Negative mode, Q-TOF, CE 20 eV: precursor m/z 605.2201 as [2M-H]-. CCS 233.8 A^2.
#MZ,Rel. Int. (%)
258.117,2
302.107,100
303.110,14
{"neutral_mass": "303.1140", "formula": "C13H21NO5S", "precursor_ion": "C26H41N2O10S2-", "smiles": "COCC1(S(=O)(=O)N2CCC3(C(=O)O)CCCC23)CC1", "name": "rac-(3aR,6aS)-1-{[1-(methoxymethyl)cyclopropyl]sulfonyl}-octahydrocyclopenta[b]pyrrole-3a-carboxylic acid"}
